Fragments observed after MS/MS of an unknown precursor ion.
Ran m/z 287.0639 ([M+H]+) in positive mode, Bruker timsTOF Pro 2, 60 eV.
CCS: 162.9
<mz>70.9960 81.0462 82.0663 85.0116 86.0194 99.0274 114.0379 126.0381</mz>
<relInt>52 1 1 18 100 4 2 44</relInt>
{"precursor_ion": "C10H15N4O2S2+", "fragments": "126.0381 C6H8NS+", "formula": "C10H14N4O2S2", "rdbe": "6", "groups": "sulfonamide, pyrazole, thiazole", "smiles": "Cc1nc(CNS(=O)(=O)c2cnn(C)c2)sc1C"}
